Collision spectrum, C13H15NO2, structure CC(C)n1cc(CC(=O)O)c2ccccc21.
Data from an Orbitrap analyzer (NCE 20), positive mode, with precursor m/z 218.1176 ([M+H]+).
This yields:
(130.065, 470) [C9H8N+]; (172.076, 57) [C11H10NO+]; (172.112, 999) [C12H14N+]; (174.103, 60); (176.071, 637) [C10H10NO2+]; (218.118, 558) [C13H16NO2+]
